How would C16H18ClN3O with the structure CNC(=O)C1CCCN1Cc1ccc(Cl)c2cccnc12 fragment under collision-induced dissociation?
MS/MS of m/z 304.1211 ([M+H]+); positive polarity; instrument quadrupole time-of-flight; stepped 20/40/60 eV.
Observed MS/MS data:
> 30 %:
141.058, 176.027, 304.121
5–30 %:
245.085
≤ 5 %:
140.050
Ion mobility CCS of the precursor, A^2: 165.6
